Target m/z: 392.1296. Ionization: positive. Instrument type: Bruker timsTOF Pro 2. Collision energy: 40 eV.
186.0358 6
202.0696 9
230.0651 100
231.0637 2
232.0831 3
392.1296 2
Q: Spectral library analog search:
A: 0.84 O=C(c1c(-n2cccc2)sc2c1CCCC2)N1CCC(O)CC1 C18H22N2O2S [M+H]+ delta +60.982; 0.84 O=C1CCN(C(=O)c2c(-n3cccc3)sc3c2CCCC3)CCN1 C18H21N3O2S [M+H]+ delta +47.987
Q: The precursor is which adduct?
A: [M+Na]+
Q: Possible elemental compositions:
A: C16H26F3NOS2 (-1.1 ppm), C16H18F3N5O2 (-2.4 ppm), C10H23N7O6S (-7.2 ppm), C19H22F3NOS (+8.0 ppm), C11H18F3N7O4 (+8.5 ppm); 81 CHNOPSFCl formulas within 10 ppm
Q: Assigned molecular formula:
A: C16H18F3N5O2
Q: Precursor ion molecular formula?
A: C16H18F3N5NaO2+
Q: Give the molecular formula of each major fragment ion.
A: 230.0651 C8H9N5NaO2+, 202.0696 C7H9N5NaO+
Q: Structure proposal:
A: O=C(Cn1nnn(-c2ccccc2)c1=O)NC1CCC(C(F)(F)F)CC1
